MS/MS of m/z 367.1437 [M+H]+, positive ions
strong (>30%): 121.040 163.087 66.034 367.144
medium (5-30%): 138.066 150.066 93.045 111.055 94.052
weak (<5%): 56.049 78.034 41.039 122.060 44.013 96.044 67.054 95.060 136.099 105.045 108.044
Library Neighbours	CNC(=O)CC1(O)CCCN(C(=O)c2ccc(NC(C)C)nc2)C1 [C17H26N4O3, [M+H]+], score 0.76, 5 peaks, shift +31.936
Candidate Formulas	C16H22N4O4S (+0.7 ppm), C12H26F3N2O3PS (+2.8 ppm), C18H29Cl2FS (+3.6 ppm), C17H23FN4S2 (+4.4 ppm), C9H25ClFN6O4P (+4.6 ppm); 48 CHNOPSFCl formulas within 5 ppm
Formula	C16H22N4O4S
Groups	amide; sulfone; pyridine
Smiles	O=S1(=O)CCC(C(N)=O)C12CN(C(=O)c1ccc(NC(C)C)nc1)C2
Instrument	Orbitrap ID-X, MSn scans merged into one pseudo-MS2
Collision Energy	merged NCE 20/40/45/60
